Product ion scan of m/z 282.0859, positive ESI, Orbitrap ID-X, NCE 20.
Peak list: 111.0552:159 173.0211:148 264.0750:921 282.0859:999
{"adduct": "[M+H]+", "candidate_formulas": "C9H12N7O2P (-1.4 ppm), C8H16FN5OS2 (+2.1 ppm), C11H15F3NO2P (-2.2 ppm), C13H10F3N3O (+3.7 ppm), C13H13F2N3S (-4.3 ppm); 15 CHNOPSFCl formulas within 5 ppm", "formula": "C13H10F3N3O", "fragments": "264.0750 C13H9F3N3+, 173.0211 C8H4F3O+", "groups": "amide, benzene ring, pyridine, trifluoromethyl", "name": "TFAP", "smiles": "Nc1ccc(NC(=O)c2ccc(C(F)(F)F)cc2)nc1"}
